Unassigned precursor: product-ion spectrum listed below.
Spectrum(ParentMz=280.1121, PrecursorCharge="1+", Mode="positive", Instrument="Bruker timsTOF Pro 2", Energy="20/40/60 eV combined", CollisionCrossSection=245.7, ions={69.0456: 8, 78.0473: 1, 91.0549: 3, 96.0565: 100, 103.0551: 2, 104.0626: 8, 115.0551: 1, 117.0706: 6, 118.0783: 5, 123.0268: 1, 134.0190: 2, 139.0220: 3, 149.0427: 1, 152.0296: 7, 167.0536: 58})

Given [M+H]+, one obtains M = 280.1121 - 1.0073 = 279.1048 Da.
Mass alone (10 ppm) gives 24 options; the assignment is C13H17N3O2S, error +2.4 ppm, RDBE 7.
Annotated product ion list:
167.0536 C9H11OS+, loss of C4H7N3O
118.0783 C9H10+, loss of C4H8N3O2S
117.0706 C9H9+, loss of C4H9N3O2S
104.0626 C8H8+, loss of C5H10N3O2S
96.0565 C4H6N3+, loss of C9H12O2S
Interpreted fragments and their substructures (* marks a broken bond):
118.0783 *c1ccc(C(C)C)cc1
117.0706 *c1ccc(C(C)C)cc1
96.0565 *Cc1cnn(C)n1
The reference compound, CC(C)c1ccc(S(=O)(=O)Cc2cnn(C)n2)cc1, has the formula C13H17N3O2S.
